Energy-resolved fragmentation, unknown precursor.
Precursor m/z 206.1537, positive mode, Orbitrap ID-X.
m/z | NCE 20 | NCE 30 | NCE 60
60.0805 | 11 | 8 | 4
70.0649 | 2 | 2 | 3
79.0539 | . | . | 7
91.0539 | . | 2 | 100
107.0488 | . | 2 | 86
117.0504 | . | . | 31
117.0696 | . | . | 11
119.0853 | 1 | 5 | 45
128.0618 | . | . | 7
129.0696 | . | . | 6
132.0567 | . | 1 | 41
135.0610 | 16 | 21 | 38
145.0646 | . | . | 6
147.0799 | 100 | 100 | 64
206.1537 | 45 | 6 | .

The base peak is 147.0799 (C10H11O+) when the collision energy is low and 91.0539 (C7H7+) when it is high.
adduct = [M+H]+
formula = C13H19NO
smiles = CCCNC1CCc2c(O)cccc2C1
